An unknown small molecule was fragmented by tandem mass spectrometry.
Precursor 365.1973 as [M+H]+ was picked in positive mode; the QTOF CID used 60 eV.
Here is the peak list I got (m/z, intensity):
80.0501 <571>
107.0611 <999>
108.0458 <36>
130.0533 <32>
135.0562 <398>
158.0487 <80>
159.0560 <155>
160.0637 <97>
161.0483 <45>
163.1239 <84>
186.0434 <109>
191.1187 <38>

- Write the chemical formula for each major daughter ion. 186.0434 C10H6N2O2+; 160.0637 C9H8N2O+; 159.0560 C9H7N2O+; 135.0562 C7H7N2O+; 107.0611 C6H7N2+
- what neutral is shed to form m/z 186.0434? C11H19N2
- What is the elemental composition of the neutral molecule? C21H24N4O2
- Which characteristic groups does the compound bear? amide; methoxy; benzene ring; pyridine; pyrazole
- Can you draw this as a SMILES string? COc1ccc(NC(=O)c2cnn(CC(C)C)c2C2CC2)c2cccnc12
